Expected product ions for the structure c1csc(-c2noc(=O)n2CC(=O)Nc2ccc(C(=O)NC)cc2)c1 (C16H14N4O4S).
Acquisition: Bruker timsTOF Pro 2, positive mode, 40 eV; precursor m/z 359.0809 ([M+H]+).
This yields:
mz,intensity,formula
110.006,18,
134.060,10,C8H8NO+
137.017,100,C6H5N2S+
160.040,18,C9H6NO2+
188.082,24,
191.082,26,C10H11N2O2+
227.028,12,
258.069,15,C13H12N3OS+
CCS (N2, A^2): 190.5
